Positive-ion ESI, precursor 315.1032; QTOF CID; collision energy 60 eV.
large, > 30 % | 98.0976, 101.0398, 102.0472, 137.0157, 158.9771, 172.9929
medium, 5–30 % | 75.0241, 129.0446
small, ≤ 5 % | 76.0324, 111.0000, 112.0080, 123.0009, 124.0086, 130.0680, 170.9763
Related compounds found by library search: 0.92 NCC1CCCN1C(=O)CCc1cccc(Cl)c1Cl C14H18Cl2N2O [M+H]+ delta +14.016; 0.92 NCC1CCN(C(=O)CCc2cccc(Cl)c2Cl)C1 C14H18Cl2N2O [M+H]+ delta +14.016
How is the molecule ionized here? [M+H]+
Q: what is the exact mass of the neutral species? 314.0953
Formulas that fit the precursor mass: C13H18F4O2S (-1.4 ppm), C15H20Cl2N2O (+2.1 ppm), C15H16F2O5 (-2.1 ppm), C15H19FO4S (-9.2 ppm); 63 CHNOPSFCl formulas within 10 ppm
Q: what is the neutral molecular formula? C15H20Cl2N2O
MS2 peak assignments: 137.0157 C8H6Cl+, 102.0472 C8H6+, 101.0398 C8H5+
Calc. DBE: 6
Identify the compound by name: 1-(4-amino-2-methylpiperidin-1-yl)-3-(2,3-dichlorophenyl)propan-1-one
Structure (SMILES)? CC1CC(N)CCN1C(=O)CCc1cccc(Cl)c1Cl
